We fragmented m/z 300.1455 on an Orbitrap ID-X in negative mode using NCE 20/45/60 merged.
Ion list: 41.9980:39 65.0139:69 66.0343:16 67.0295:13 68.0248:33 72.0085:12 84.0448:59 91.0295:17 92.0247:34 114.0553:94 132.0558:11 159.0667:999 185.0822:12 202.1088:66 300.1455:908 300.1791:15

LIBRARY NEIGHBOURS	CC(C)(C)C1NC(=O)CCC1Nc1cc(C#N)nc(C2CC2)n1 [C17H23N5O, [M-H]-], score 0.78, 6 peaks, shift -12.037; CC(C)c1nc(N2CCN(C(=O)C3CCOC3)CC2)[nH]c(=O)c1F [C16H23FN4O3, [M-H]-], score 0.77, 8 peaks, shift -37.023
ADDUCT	[M-H]-
CANDIDATE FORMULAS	C12H23ClF3N3 (-1.6 ppm), C8H24FN7S2 (+3.0 ppm), C15H19N5O2 (-3.6 ppm); 13 CHNOPSFCl formulas within 5 ppm
FORMULA	C15H19N5O2
DIAGNOSTIC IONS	41.9980 = cyanate
SMILES	C(CNC(=O)C1CCCO1)Nc1cc(-n2cccc2)ncn1
